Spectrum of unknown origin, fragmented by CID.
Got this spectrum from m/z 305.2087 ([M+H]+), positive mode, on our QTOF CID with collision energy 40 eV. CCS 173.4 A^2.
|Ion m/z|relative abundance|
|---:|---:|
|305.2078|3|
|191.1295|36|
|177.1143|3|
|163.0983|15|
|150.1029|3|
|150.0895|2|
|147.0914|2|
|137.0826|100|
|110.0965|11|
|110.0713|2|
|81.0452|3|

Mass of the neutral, [M+H]+ basis: 305.2087 - 1.0073 = 304.2014 Da
Exam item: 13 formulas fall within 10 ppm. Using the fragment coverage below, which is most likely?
C15H24N6O +0.9 ppm, 100%
C12H25FN6O2 -2.9 ppm, 98%
C14H28N2O5 +5.3 ppm, 28%
C15H29FN2OS +9.7 ppm, 67%
Fragment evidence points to C15H24N6O; deviation +0.9 ppm, 7 rings plus double bonds.
Assign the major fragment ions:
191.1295 C10H15N4+, loss of C5H10N2O
177.1143 C9H13N4+, loss of C6H12N2O
163.0983 C8H11N4+, loss of C7H14N2O
137.0826 C6H9N4+, loss of C9H16N2O
110.0965 C7H12N+, loss of C8H13N5O
81.0452 C4H5N2+, loss of C11H20N4O
The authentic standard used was 1-{1-[6-(methylamino)pyrimidin-4-yl]piperidin-4-yl}pyrrolidine-2-carboxamide, C15H24N6O, SMILES CNc1cc(N2CCC(N3CCCC3C(N)=O)CC2)ncn1.
